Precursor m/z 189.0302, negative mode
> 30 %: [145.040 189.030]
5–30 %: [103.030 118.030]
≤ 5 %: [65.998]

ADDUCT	[M-H]-
FORMULA	C9H6N2O3
FRAGMENTS	145.040 C8H5N2O-
NEUTRAL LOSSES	CO2 (carbon dioxide) to 145.040
RDBE	8
CLASS	Diazanaphthalenes
SMILES	O=C(O)c1c[nH]c2ccncc2c1=O
NAME	4-HYDROXY-1,6-NAPHTHYRIDINE-3-CARBOXYLIC ACID
INSTRUMENT	Orbitrap ID-X
COLLISION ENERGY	merged NCE 20/30/60
